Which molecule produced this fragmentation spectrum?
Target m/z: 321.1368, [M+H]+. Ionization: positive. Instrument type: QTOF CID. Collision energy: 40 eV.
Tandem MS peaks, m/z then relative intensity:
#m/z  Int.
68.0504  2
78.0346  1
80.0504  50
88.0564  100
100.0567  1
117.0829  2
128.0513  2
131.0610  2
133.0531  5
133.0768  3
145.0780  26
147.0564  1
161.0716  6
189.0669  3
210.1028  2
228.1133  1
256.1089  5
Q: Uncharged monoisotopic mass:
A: 320.1285
Q: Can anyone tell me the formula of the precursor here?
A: C15H18FN4O3+
Q: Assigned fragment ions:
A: 161.0716 C6H10FN2O2+; 145.0780 C6H10FN2O+; 88.0564 C4H7FN+
Q: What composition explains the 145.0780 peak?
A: C6H10FN2O+
Q: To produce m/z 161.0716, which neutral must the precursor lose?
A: C9H8N2O
Q: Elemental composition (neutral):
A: C15H17FN4O3
Q: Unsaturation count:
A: 9
Q: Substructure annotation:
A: amide, lactam, tertiary amine, benzene ring, pyrrolidine
Q: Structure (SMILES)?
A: NC(=O)C1CC(F)CN1CC(=O)N1CC(=O)Nc2ccccc21
